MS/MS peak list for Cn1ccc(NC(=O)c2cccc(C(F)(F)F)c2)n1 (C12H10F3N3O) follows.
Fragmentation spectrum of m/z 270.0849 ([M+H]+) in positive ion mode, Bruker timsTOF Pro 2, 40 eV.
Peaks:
# s (30-100%)
145.0262 [C7H4F3+]; 173.0225 [C8H4F3O+]; 252.0746 [C12H9F3N3+]
# w (0-5%)
108.0558 [C5H6N3+]; 172.0370 [C8H5F3N+]; 232.0684 [C12H8F2N3+]
Ion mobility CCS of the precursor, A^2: 159.6
